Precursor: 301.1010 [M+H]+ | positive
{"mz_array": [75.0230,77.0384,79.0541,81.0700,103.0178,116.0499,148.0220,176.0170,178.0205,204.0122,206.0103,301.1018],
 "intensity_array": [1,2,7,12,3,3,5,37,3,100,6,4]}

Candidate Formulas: C24H12 (-0.6 ppm), C11H19F3N2S2 (-1.5 ppm), C16H16N2O2S (+1.6 ppm), C10H22Cl2N4S (-1.7 ppm); 49 CHNOPSFCl formulas within 10 ppm
Formula: C16H16N2O2S
Fragments: 204.0122 C10H6NO2S+; 176.0170 C9H6NOS+; 81.0700 C6H9+
Smiles: O=C(c1cccc(Oc2nccs2)c1)N1CC2CCC1C2
Instrument: Bruker timsTOF Pro 2
Collision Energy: 40 eV
Ccs: 168.9
